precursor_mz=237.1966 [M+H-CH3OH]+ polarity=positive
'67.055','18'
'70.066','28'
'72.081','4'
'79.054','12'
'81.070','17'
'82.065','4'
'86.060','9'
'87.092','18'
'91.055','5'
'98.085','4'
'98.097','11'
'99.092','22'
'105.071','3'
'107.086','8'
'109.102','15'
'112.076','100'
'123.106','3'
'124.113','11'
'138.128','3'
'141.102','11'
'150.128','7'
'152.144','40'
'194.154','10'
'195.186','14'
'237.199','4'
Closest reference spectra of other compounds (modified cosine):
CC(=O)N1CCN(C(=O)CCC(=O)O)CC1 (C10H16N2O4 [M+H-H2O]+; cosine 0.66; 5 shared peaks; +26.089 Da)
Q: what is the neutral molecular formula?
C15H28N2O2
Fragmentation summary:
152.144 C10H18N+, 112.076 C6H10NO+, 109.102 C8H13+, 99.092 C5H11N2+, 87.092 C4H11N2+, 81.070 C6H9+, 70.066 C4H8N+, 67.055 C5H7+
Candidate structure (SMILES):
C1CN(CC2(OC)CCCCCC2)CCN1C(C)=O
Exam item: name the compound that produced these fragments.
1-{4-[(1-methoxycycloheptyl)methyl]piperazin-1-yl}ethan-1-one
Which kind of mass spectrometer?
Bruker timsTOF Pro 2
CE:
40 eV
CCS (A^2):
161.0
